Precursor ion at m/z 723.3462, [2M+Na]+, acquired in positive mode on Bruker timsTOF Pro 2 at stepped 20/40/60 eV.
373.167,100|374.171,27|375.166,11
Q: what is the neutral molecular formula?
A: C17H26N4O2S
Q: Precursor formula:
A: C34H52N8NaO4S2+
Q: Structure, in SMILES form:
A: NC(=O)CC1CCCN(C(=O)NCCc2nc3c(s2)CCCC3)C1
